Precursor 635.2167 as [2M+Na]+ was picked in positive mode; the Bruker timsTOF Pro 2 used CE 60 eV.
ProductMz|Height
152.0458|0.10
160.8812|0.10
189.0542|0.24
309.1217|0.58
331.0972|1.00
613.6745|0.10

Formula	C16H19ClN2O2
